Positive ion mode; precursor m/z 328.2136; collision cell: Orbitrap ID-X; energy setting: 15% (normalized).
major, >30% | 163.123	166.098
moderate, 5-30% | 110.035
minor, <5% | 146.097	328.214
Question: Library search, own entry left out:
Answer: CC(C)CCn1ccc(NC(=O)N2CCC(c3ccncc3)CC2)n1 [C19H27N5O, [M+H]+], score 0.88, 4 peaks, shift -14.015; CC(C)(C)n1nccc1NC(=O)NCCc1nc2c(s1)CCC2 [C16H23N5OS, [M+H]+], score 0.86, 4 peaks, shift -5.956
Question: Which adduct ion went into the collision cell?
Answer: [M+H]+
Question: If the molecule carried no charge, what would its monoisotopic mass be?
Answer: 327.2059
Question: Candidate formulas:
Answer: C18H25N5O (+1.3 ppm), C15H26FN5O2 (-2.2 ppm), C10H29N7O3S (+3.3 ppm), C16H30N3O2P (-3.8 ppm), C17H30ClN3O (-4.3 ppm); 8 CHNOPSFCl formulas within 5 ppm
Question: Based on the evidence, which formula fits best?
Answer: C18H25N5O
Question: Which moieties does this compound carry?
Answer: aniline nitrogen; urea; benzene ring; pyrazole
Question: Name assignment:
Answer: N-(1-tert-butyl-1H-pyrazol-4-yl)-1-methyl-2,3,4,5-tetrahydro-1H-1,4-benzodiazepine-4-carboxamide
Question: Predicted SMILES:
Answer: c12ccccc1N(C)CCN(C(=O)Nc1cnn(C(C)(C)C)c1)C2
